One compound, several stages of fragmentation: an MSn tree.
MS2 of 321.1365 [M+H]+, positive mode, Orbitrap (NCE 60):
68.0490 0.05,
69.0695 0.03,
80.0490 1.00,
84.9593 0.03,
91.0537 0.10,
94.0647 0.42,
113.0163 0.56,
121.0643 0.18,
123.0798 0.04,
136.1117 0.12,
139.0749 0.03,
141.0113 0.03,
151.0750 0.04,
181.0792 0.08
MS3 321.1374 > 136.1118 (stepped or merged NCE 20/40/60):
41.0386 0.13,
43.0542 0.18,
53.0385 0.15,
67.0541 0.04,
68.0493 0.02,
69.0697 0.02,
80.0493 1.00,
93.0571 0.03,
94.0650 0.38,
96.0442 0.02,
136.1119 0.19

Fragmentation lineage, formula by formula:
C15H21N4O2S+ -(C6H7N3O2S)-> C9H14N+
formula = C15H20N4O2S
smiles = c1(CC(N)=O)csc(NC(=O)C(CC(C)C)n2cccc2)n1
name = N-[4-(2-amino-2-oxoethyl)-1,3-thiazol-2-yl]-4-methyl-2-(1H-pyrrol-1-yl)pentanamide
